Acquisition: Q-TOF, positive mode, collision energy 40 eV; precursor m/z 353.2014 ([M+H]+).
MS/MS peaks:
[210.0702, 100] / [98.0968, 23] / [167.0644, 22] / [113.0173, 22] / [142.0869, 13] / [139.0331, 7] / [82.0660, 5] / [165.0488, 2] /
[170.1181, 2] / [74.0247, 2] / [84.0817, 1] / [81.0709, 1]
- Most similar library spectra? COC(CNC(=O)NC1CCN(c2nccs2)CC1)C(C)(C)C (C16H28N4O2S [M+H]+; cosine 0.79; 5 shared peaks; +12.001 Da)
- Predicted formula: C17H28N4O2S
- Exercise: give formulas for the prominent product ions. 210.0702 C9H12N3OS+, 167.0644 C8H11N2S+, 142.0869 C7H12NO2+, 113.0173 C4H5N2S+, 98.0968 C6H12N+
- SMILES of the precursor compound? CCOC1(C)CCN(C(=O)NC2CCN(c3nccs3)CC2)CC1
